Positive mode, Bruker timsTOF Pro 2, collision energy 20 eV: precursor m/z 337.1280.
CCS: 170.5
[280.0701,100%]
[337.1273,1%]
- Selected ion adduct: [M+H]+
- Formulas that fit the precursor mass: C13H24F4OS2 (+0.8 ppm), C16H15F3N4O (+2.8 ppm), C9H23F2N4O3PS (+3.2 ppm), C16H18F2N4S (-3.9 ppm), C13H25ClF3O2P (-7.6 ppm); 68 CHNOPSFCl formulas within 10 ppm
- Formula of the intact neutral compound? C16H15F3N4O
- Interpreted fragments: 280.0701 C13H9F3N3O+
- Annotation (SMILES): c1cc(C(F)(F)F)nc(NCc2cccc(C(=O)NC3CC3)c2)n1
